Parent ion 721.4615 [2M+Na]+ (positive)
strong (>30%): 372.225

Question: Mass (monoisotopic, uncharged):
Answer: 349.2365
Question: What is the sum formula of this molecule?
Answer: C19H31N3O3
Question: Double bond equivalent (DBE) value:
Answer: 6
Question: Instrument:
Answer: Bruker timsTOF Pro 2
Question: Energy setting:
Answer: 20 eV
Question: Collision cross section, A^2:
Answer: 279.9
